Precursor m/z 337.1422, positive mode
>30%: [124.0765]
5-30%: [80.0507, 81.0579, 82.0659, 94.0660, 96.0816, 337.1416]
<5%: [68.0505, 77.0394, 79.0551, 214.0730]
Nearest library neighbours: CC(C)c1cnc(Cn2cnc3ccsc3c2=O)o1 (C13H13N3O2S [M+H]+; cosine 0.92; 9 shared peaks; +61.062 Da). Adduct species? [M+H]+. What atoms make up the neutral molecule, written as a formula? C17H16N6O2. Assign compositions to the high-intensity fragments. 124.0765 C7H10NO+, 96.0816 C6H10N+, 82.0659 C5H8N+. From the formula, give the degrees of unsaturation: 13. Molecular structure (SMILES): CC(C)c1cnc(Cn2cnc3c(nnn3-c3ccccc3)c2=O)o1. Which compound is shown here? 3-phenyl-6-{[5-(propan-2-yl)-1,3-oxazol-2-yl]methyl}-3H,6H,7H-[1,2,3]triazolo[4,5-d]pyrimidin-7-one. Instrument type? Bruker timsTOF Pro 2. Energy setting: stepped 20/40/60 eV.
